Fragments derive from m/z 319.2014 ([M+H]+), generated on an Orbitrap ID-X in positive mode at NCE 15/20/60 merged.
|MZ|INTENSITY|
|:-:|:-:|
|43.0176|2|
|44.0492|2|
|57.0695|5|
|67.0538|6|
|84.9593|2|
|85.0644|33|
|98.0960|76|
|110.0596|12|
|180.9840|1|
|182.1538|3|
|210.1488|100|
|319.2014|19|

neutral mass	318.1943
formula	C18H26N2O3
fragments	210.1488 C12H20NO2+, 110.0596 C6H8NO+, 98.0960 C6H12N+, 85.0644 C5H9O+, 67.0538 C5H7+, 57.0695 C4H9+
smiles	O=C(C1CCCCO1)N1CCC(COc2ccncc2C)CC1
